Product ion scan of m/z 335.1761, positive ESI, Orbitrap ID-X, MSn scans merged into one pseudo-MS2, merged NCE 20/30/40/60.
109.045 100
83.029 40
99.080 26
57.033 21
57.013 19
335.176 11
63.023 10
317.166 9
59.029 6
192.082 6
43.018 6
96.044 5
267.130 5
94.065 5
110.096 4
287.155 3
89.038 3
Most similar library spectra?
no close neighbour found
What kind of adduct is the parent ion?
[M+H]+
What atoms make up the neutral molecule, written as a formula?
C18H23FN2O3
Unsaturation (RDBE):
8
Resolved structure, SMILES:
CC1(C(=O)NC2CCN(Cc3ccc(F)cc3)C2=O)CCCOC1
